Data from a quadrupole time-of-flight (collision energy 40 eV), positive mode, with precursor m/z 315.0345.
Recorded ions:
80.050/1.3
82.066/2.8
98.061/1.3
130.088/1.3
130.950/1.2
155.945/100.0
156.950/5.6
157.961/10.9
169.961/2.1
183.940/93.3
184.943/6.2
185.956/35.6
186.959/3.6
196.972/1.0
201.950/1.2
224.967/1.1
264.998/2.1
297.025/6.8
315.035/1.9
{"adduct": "[M+H]+", "neutral_losses": "H2O (water) to 297.025", "formula": "C12H15BrN2O3", "smiles": "COC1CC(CO)N(C(=O)c2cncc(Br)c2)C1"}
